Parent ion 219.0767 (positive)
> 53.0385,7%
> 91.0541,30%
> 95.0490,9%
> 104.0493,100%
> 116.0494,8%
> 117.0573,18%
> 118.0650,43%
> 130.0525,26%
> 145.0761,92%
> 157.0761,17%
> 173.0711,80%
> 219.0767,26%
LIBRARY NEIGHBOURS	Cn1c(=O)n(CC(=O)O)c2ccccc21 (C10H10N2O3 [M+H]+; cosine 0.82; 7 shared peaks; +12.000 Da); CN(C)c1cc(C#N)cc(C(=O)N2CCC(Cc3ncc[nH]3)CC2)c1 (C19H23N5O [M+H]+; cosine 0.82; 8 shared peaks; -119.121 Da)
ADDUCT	[M+H]+
NEUTRAL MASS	218.0691
FORMULA	C11H10N2O3
FRAGMENTS	173.0711 C10H9N2O+; 157.0761 C10H9N2+; 145.0761 C9H9N2+; 130.0525 C8H6N2+
GROUPS	carboxylic acid; pyridine
SMILES	Cc1ccc2c(=O)c(C(=O)O)cn(C)c2n1
INSTRUMENT	Orbitrap ID-X
COLLISION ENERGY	60% (normalized)
